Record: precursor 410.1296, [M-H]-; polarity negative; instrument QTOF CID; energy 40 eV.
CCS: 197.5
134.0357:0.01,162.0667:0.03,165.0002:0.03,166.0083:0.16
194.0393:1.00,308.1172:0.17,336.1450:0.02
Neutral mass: 411.1365
So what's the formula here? C20H21N5O3S
Which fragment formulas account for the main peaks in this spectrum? 194.0393 C8H8N3OS-; 166.0083 C6H4N3OS-
Which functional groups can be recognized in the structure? amide, lactam, thioether, benzene ring, furan
Putative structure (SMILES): CCn1c(SCC(=O)Nc2cccc(N3CCCC3=O)c2)nnc1-c1ccco1
